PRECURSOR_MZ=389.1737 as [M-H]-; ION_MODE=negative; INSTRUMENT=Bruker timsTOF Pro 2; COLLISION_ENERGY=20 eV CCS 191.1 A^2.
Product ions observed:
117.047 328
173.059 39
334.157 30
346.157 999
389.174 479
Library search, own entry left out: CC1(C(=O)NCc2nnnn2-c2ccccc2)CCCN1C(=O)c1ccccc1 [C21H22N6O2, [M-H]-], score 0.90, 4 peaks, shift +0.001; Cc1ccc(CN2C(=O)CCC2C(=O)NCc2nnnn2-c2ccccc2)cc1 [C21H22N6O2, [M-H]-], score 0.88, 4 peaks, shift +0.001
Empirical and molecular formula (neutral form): C21H22N6O2
Detected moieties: amide; benzene ring; piperidine
Connectivity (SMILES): O=C(NCc1nnnn1-c1ccccc1)C1CCCCN1C(=O)c1ccccc1
